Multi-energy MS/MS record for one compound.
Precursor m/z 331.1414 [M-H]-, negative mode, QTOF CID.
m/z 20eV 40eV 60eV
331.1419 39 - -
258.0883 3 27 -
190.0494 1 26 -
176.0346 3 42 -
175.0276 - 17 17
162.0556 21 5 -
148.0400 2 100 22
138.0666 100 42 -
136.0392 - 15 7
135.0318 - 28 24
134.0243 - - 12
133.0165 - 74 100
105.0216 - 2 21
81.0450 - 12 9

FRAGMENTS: 258.0883 C13H12N3O3-; 190.0494 C10H8NO3-; 176.0346 C9H6NO3-; 162.0556 C9H8NO2-; 148.0400 C8H6NO2-; 138.0666 C6H8N3O-; 136.0392 C7H6NO2-; 134.0243 C7H4NO2-
FORMULA: C16H20N4O4
SMILES: COc1cc(CNC(=O)Cn2cc(C)cn2)ccc1OCC(N)=O
